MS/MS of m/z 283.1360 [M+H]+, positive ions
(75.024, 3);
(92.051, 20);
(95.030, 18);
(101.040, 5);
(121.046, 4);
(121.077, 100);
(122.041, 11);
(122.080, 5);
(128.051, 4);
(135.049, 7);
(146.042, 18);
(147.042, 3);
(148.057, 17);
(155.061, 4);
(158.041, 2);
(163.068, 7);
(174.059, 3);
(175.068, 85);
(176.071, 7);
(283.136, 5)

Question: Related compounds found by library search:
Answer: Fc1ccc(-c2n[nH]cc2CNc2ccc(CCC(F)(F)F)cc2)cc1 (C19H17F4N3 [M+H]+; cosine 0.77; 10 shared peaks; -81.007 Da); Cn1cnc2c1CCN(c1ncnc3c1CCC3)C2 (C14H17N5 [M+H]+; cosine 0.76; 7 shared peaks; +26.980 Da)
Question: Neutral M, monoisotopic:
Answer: 282.1281
Question: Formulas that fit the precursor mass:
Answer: C13H24F2S2 (-0.1 ppm), C16H15FN4 (+2.3 ppm), C8H22N6OS2 (-3.3 ppm), C11H21F2N2O2P (-7.6 ppm), C13H21F3OS (+7.8 ppm); 21 CHNOPSFCl formulas within 10 ppm
Question: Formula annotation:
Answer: C16H15FN4
Question: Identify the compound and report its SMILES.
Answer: C(Nc1ncccc1C)c1cnn(-c2ccc(F)cc2)c1
Question: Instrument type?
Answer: Bruker timsTOF Pro 2
Question: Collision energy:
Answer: 20/40/60 eV combined
Question: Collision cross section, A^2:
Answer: 169.2
